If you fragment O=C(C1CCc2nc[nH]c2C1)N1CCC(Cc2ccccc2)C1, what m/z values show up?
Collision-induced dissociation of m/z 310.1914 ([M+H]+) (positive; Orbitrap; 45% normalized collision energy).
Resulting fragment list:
m/e | Height (%) | ion
94.0649 | 6 | C6H8N+
104.0493 | 4 | C7H6N+
121.0758 | 100 | C7H9N2+
145.1010 | 4 | C11H13+
149.0707 | 25 | C8H9N2O+
162.1275 | 73 | C11H16N+
310.1910 | 20 | C19H24N3O+
